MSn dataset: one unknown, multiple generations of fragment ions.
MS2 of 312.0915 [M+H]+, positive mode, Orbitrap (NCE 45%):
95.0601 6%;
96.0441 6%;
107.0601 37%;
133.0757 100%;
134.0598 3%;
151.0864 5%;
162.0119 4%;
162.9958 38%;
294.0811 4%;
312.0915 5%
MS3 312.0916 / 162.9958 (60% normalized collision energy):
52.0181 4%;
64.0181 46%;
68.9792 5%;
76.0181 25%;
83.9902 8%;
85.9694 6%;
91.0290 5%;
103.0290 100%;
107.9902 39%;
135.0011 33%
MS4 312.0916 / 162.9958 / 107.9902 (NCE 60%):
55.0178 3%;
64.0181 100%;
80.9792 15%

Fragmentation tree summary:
C15H14N5OS+, minus C8H11N3 gives C7H3N2OS+, minus C2HNO gives C5H2NS+
1. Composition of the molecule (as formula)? C15H13N5OS
2. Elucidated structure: c1cccc(N2CC(NC(=O)c3ccc4nsnc4c3)C2)n1
